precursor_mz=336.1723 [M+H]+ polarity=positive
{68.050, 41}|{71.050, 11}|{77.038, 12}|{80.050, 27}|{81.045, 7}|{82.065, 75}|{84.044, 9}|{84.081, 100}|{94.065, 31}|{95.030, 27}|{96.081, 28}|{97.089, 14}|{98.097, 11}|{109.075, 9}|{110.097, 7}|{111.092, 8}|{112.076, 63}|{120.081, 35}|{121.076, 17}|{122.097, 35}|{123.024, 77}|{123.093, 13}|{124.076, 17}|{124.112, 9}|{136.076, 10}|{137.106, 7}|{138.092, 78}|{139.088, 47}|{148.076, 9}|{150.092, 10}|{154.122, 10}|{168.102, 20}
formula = C17H22FN3O3
fragments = 138.092 C8H12NO+, 112.076 C6H10NO+, 84.081 C5H10N+, 82.065 C5H8N+, 68.050 C4H6N+
diagnostic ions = 84.081 = tetrahydropyridinium (piperidine type)
smiles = COCC(O)CN1CCCCC1c1nnc(-c2ccccc2F)o1
instrument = Bruker timsTOF Pro 2
collision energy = 60 eV
ccs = 177.2
